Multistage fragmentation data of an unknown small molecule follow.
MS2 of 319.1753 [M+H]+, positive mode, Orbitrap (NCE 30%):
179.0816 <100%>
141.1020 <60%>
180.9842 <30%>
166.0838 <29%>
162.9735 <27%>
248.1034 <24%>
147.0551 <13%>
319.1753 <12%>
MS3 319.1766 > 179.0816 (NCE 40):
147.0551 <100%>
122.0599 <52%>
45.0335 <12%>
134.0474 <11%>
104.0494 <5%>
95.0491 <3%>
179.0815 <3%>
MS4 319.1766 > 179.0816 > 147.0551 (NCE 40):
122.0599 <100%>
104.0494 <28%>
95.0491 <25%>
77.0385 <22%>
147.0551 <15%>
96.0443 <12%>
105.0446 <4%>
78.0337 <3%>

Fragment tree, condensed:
C16H23N4O3+ -(C7H12N2O)-> C9H11N2O2+ -(CH4O)-> C8H7N2O+
What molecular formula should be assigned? C16H22N4O3. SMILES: COCCc1ccnc(NC(=O)N2CC(NC(=O)C3CC3)C2)c1.
